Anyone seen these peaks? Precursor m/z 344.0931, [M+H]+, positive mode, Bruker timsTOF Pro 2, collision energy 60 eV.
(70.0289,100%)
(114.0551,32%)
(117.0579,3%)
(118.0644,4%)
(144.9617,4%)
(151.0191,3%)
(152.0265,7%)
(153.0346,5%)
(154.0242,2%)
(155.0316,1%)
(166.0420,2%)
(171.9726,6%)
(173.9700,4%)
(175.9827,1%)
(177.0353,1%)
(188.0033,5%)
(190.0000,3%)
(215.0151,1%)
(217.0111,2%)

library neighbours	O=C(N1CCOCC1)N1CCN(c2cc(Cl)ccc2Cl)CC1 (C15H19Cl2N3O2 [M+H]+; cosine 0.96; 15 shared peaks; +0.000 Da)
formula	C15H19Cl2N3O2
groups	aniline nitrogen, urea, benzene ring, piperazine, morpholine, aryl chloride
smiles	O=C(N1CCOCC1)N1CCN(c2cccc(Cl)c2Cl)CC1
